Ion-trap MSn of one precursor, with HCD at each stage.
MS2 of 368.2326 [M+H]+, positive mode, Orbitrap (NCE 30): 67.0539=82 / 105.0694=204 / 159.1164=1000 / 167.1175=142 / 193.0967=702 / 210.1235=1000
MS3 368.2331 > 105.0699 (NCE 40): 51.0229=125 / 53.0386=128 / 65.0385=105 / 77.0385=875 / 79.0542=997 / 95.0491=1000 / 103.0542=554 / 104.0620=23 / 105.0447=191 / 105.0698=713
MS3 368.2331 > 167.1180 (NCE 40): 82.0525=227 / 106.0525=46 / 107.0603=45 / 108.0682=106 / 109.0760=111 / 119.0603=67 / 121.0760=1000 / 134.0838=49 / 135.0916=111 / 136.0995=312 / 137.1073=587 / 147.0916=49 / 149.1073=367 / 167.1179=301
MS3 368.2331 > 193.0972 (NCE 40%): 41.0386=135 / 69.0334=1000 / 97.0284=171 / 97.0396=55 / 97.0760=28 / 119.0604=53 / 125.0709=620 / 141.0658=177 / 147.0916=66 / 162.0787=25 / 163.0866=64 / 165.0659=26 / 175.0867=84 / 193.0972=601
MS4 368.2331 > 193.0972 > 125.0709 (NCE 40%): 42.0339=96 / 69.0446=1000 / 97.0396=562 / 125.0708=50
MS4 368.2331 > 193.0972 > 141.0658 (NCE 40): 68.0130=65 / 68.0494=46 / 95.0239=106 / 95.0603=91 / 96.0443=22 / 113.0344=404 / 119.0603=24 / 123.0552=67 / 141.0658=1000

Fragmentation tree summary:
C22H30N3O2+ -(C14H21N3O2)-> C8H9+
C22H30N3O2+ -(C13H15NO)-> C9H15N2O+
C22H30N3O2+ -(C12H17N)-> C10H13N2O2+ -(C4H4O)-> C6H9N2O+
C22H30N3O2+ -(C12H17N)-> C10H13N2O2+ -(C4H4)-> C6H9N2O2+
Q: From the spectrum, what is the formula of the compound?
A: C22H29N3O2
Q: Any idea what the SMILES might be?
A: c1(C)cccc(C2(NC(=O)C3CCOC3c3nccn3CC)CCCC2)c1
